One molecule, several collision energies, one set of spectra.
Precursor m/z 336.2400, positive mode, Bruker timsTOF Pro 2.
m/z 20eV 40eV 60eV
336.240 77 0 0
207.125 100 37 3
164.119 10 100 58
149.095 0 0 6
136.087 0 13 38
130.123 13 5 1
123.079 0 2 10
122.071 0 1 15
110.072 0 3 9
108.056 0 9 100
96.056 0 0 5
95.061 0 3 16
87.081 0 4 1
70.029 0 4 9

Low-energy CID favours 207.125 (C10H15N4O+), whereas high-energy CID favours 108.056 (C5H6N3+).
Adduct	[M+H]+
Fragments	207.125 C10H15N4O+, 164.119 C9H14N3+, 136.087 C7H10N3+, 130.123 C7H16NO+, 123.079 C8H11O+, 122.071 C6H8N3+, 108.056 C5H6N3+, 95.061 C5H7N2+
Formula	C17H29N5O2
Smiles	CCC1(C)CN(C(=O)NC2CCCN(c3cnn(C)c3)C2)CCO1
